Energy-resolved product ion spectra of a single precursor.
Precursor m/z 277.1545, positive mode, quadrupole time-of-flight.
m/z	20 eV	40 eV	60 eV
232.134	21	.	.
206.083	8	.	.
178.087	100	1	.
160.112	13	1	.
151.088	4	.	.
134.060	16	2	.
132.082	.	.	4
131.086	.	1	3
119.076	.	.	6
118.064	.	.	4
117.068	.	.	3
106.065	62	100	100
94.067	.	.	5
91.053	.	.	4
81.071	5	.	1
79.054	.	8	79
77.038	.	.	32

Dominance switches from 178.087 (C10H12NO2+) to 106.065 (C7H8N+) across the collision energy range.
Precursor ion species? [M+H]+
Peak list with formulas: 232.134 C14H18NO2+; 178.087 C10H12NO2+; 160.112 C11H14N+; 134.060 C8H8NO+; 106.065 C7H8N+; 79.054 C6H7+; 77.038 C6H5+
Elemental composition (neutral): C15H20N2O3
Proposed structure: C(N)(=O)C(NC(=O)C(C)OCC1CC1)c1ccccc1
What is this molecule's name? N-[carbamoyl(phenyl)methyl]-2-(cyclopropylmethoxy)propanamide
